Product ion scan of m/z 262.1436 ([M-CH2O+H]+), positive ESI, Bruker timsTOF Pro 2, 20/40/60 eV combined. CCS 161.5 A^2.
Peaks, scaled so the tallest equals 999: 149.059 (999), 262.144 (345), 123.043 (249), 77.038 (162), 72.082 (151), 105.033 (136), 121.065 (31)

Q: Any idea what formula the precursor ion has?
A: C15H20NO3+
Q: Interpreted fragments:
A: 149.059 C9H9O2+; 123.043 C7H7O2+; 105.033 C7H5O+; 77.038 C6H5+; 72.082 C4H10N+
Q: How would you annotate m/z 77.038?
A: C6H5+
Q: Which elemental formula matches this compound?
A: C16H21NO4
Q: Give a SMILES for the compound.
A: O=C(O)CC1CCN(Cc2ccc3c(c2)OCCO3)CC1
